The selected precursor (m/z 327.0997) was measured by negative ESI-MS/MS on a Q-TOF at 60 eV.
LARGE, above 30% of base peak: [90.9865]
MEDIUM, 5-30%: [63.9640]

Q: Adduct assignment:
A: [M-H]-
Q: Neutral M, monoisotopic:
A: 328.1068
Q: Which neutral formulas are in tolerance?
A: C14H17FN2O6 (-0.3 ppm), C12H19F3N2O3S (+0.4 ppm), C14H26ClFOS2 (-8.5 ppm); 67 CHNOPSFCl formulas within 10 ppm
Q: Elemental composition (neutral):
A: C12H19F3N2O3S
Q: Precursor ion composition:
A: C12H18F3N2O3S-
Q: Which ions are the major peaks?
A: 90.9865 C2H3O2S-, 63.9640 O2S-
Q: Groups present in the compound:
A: amide, sulfonamide, trifluoromethyl
Q: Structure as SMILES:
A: CN1CCC(C(=O)NC2(C(F)(F)F)CCCCC2)S1(=O)=O
